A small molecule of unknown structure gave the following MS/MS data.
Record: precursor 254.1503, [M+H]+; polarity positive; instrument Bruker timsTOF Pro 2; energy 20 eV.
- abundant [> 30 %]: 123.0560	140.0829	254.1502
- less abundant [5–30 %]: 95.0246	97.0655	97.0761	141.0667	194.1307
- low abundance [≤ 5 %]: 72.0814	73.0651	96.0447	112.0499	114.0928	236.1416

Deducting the [M+H]+ adduct from the precursor gives 254.1503 - 1.0073 = 253.1430 Da.
Got 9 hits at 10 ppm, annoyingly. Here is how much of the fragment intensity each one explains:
C12H19N3O3 +1.5 ppm, 100%
C10H24NO4P -5.0 ppm, 33%
C10H16FN7 -8.3 ppm, 91%
For C12H19N3O3, m/z 114.0928 corresponds to C6H12NO+; C10H16FN7 offers no such fragment.
Fragment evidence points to C12H19N3O3; deviation +1.5 ppm, 5 rings plus double bonds.
Consistent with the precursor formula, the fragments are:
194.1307 C10H16N3O+, loss of acetic acid (C2H4O2)
140.0829 C6H10N3O+, loss of C6H10O2
123.0560 C6H7N2O+, loss of C6H13NO2
97.0655 C6H9O+, loss of C6H11N3O2
95.0246 C4H3N2O+, loss of C8H17NO2
Fragment-to-structure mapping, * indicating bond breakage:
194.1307 *C(C)(CC)NC(=O)c1cnn(CC)c1
140.0829 *NC(=O)c1cnn(CC)c1
123.0560 *C(=O)c1cnn(CC)c1
97.0655 *C(=O)CC(*)(C)CC
Our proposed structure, n1(CC)cc(C(=O)NC(C)(CC)CC(=O)O)cn1, matches the formula C12H19N3O3.
